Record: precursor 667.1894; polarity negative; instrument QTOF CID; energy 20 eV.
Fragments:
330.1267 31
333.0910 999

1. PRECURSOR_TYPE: [2M-H]-
2. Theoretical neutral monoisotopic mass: 334.0987
3. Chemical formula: C16H18N2O4S
